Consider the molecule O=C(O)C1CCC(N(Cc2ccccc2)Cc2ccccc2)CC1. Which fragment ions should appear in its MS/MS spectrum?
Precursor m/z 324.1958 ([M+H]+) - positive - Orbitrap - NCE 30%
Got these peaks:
High [>30%]: 91.0539 [C7H7+]
Mid [5-30%]: 81.0695 [C6H9+], 106.0649 [C7H8N+], 109.0644 [C7H9O+], 114.0910 [C6H12NO+], 127.0750 [C7H11O2+], 135.0438 [C8H7O2+], 181.1011 [C14H13+], 198.1275 [C14H16N+], 232.1332 [C14H18NO2+], 324.1956 [C21H26NO2+]
